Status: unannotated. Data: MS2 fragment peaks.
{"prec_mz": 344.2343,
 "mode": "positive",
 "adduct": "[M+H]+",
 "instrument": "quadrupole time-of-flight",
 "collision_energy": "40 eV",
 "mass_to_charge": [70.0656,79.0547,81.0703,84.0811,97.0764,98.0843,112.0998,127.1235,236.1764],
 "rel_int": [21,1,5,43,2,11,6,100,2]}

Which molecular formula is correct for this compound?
C20H29N3O2
Assigned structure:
CN1CCN(CCOc2ccccc2NC(=O)C2CC=CCC2)CC1
Name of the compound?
N-{2-[2-(4-methylpiperazin-1-yl)ethoxy]phenyl}cyclohex-3-ene-1-carboxamide
